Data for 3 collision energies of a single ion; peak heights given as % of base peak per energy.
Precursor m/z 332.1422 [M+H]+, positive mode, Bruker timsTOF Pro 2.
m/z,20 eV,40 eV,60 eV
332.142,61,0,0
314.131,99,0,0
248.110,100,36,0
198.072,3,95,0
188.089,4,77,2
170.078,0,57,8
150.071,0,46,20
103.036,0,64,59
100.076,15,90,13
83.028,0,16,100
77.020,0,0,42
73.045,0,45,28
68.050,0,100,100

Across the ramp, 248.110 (C11H16F2NO3+) is the base peak at the low end and 68.050 (C4H6N+) at the high end.
1. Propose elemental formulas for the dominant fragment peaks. 314.131 C14H18F2N3O3+, 248.110 C11H16F2NO3+, 198.072 C10H10F2NO+, 188.089 C9H12F2NO+, 170.078 C9H10F2N+, 103.036 C5H5F2+, 100.076 C5H10NO+, 83.028 C5H4F+
2. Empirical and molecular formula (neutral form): C14H19F2N3O4
3. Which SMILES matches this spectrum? COC1CC(c2nc(C)no2)N(C(=O)C(F)(F)C2(O)CCC2)C1
